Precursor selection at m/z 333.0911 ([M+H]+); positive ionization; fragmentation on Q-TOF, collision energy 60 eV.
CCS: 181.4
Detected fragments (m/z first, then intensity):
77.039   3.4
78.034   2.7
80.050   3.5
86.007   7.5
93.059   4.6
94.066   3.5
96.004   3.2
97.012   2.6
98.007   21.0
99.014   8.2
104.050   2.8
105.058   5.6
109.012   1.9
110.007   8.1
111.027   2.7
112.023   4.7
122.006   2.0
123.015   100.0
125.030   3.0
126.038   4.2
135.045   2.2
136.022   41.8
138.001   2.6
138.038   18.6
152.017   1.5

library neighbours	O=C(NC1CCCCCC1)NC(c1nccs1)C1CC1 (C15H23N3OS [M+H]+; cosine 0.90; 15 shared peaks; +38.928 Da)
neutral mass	332.0831
candidate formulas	C15H14FN4O2P (-0.1 ppm), C10H22Cl2N4O2S (-0.7 ppm), C16H16N2O4S (+2.2 ppm), C13H23ClF2OS2 (-2.6 ppm), C7H15F3N8S2 (+7.5 ppm); 88 CHNOPSFCl formulas within 10 ppm
formula	C16H16N2O4S
fragments	138.038 C7H8NS+, 136.022 C7H6NS+, 123.015 C6H5NS+, 99.014 C4H5NS+, 98.007 C4H4NS+
smiles	Cc1cc(NC(=O)c2cnc(C3CCCO3)s2)ccc1C(=O)O
